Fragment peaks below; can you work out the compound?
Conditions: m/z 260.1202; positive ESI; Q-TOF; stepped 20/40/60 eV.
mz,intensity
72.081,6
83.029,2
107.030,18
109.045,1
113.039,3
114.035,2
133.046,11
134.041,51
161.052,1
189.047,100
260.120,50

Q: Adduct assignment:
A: [M+H]+
Q: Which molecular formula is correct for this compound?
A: C14H14FN3O
Q: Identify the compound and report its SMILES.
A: O=C(c1cc(-c2ccccc2F)n[nH]1)N1CCCC1
